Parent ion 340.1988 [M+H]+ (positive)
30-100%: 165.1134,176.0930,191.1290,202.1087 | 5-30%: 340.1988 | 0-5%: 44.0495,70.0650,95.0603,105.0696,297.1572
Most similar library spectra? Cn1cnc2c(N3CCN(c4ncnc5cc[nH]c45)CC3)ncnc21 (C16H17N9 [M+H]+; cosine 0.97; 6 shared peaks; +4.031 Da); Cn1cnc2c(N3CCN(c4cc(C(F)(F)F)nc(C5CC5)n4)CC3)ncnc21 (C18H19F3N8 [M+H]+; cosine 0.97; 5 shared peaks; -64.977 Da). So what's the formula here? C16H21N9. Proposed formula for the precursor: C16H22N9+. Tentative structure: CN(C)c1cc(N2CCN(c3ncnc4c3cnn4C)CC2)ncn1. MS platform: Orbitrap ID-X. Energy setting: 45% (normalized).
